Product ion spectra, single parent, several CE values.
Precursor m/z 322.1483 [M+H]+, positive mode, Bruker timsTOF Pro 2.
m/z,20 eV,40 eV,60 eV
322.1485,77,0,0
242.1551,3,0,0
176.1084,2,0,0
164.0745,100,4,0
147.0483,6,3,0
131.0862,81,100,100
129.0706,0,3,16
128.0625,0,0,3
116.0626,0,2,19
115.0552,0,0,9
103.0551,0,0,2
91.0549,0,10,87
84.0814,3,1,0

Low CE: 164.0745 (C6H14NO2S+) most intense. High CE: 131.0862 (C10H11+) most intense.
What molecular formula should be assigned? C17H23NO3S
What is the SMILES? CS(=O)(=O)CC1(CNC(=O)C2CCCc3ccccc32)CC1
